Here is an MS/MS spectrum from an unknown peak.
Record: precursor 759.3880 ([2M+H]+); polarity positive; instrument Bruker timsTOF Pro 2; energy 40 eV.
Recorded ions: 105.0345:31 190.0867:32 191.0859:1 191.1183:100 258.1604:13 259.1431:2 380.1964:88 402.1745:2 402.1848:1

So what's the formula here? C22H25N3O3
Structure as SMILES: Cc1cc(NC(=O)CCCNC(=O)c2ccccc2)ccc1N1CCCC1=O
Substance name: N-[3-methyl-4-(2-oxopyrrolidin-1-yl)phenyl]-4-(phenylformamido)butanamide
